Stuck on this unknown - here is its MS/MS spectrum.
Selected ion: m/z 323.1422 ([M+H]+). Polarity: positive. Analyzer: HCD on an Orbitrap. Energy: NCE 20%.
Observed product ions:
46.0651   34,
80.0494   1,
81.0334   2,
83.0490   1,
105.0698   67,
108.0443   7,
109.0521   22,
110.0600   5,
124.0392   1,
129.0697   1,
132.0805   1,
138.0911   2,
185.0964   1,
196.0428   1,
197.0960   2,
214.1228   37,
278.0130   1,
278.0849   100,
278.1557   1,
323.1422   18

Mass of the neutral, [M+H]+ basis: 323.1422 - 1.0073 = 322.1349 Da
Mass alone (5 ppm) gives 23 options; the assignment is C16H22N2O3S, error -0.6 ppm, RDBE 7.
Can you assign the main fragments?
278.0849 C14H16NO3S+, loss of dimethylamine or ethylamine (C2H7N)
110.0600 C6H8NO+, loss of C10H15NO2S
109.0521 C6H7NO+, loss of C10H16NO2S
108.0443 C6H6NO+, loss of C10H17NO2S
105.0698 C8H9+, loss of C8H14N2O3S
46.0651 C2H8N+, loss of C14H15NO3S
Fragment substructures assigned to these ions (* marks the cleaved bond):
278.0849 *C(CNS(=O)(=O)CCc1ccccc1)c1ccco1
105.0698 *CCc1ccccc1
Confirmed: CN(C)C(CNS(=O)(=O)CCc1ccccc1)c1ccco1 (C16H22N2O3S).
